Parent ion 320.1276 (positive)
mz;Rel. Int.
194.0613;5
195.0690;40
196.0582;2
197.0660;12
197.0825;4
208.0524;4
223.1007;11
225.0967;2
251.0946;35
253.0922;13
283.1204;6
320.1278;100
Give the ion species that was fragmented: [M+H]+. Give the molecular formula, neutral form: C15H18ClN5O. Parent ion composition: C15H19ClN5O+. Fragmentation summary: 251.0946 C13H16ClN2O+, 223.1007 C12H16ClN2+, 208.0524 C11H11ClNO+, 195.0690 C10H12ClN2+. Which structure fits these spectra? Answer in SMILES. CC(C(=O)N1CCN(c2cccc(Cl)c2)CC1)n1cncn1. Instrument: Bruker timsTOF Pro 2. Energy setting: 20 eV. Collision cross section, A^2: 177.1.
